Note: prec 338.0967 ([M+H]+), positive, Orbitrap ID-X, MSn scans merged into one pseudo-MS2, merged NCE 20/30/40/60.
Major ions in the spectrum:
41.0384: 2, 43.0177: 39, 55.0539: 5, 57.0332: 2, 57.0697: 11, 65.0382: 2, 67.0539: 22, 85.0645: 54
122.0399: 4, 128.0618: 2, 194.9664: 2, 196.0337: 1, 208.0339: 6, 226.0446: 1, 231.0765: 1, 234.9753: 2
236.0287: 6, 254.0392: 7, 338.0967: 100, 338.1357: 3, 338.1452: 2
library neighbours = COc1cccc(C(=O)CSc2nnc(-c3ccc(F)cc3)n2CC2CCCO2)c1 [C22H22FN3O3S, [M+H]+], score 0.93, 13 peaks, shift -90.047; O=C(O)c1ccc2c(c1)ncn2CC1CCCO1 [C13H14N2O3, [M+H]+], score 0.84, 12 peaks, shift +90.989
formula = C15H16FN3O3S
fragments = 85.0645 C5H9O+; 67.0539 C5H7+; 43.0177 C2H3O+
rdbe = 9
smiles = O=C(O)CSc1nnc(-c2ccc(F)cc2)n1CC1CCCO1
